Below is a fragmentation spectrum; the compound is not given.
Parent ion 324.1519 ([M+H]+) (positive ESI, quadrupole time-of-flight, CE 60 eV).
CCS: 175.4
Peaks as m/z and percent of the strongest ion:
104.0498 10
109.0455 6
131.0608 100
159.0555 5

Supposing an [M+H]+ ion, M works out to 324.1519 - 1.0073 = 323.1446 Da.
Of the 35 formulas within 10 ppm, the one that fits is C19H18FN3O (+3.8 ppm, RDBE 12).
Candidate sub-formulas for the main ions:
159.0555 C9H7N2O+, loss of C10H12FN
131.0608 C8H7N2+, loss of C11H12FNO
109.0455 C7H6F+, loss of C12H13N3O; fluorobenzyl
104.0498 C7H6N+, loss of C12H13FN2O
Product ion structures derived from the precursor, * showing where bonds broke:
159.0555 *C(=O)Cc1c[nH]c2ncccc12
131.0608 *Cc1c[nH]c2ncccc12
109.0455 *Cc1cccc(F)c1
The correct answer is N-cyclopropyl-N-[(3-fluorophenyl)methyl]-2-{1H-pyrrolo[2,3-b]pyridin-3-yl}acetamide, C19H18FN3O, SMILES O=C(Cc1c[nH]c2ncccc12)N(Cc1cccc(F)c1)C1CC1.
